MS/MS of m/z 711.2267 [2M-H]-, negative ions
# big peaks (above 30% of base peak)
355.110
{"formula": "C19H17FN2O4", "precursor_ion": "C38H33F2N4O8-", "rdbe": "12", "instrument": "Bruker timsTOF Pro 2", "collision_energy": "20 eV", "ccs": "251.4"}
